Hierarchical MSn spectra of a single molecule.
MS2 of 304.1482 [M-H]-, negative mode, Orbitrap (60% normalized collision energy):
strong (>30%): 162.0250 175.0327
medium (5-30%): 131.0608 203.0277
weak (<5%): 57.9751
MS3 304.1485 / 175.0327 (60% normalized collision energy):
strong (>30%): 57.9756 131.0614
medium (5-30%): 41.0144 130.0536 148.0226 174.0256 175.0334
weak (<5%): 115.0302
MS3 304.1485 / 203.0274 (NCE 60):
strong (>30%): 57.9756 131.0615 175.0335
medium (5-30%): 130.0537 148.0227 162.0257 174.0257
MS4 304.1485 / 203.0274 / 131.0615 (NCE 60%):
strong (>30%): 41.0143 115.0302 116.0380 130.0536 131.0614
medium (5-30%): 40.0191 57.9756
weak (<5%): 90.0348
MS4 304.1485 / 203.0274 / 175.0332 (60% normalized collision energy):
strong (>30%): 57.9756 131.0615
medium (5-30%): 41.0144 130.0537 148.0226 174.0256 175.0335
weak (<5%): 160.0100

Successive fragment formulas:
C16H22N3OS-, minus C7H15NO gives C9H7N2S-
C16H22N3OS-, minus C6H15N gives C10H7N2OS-, minus C2OS gives C8H7N2-
C16H22N3OS-, minus C6H15N gives C10H7N2OS-, minus CO gives C9H7N2S-
Formula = C16H23N3OS
Smiles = S(CC(=O)N(C(C)C)C(C)C)c1nc2ccc(C)cc2[nH]1
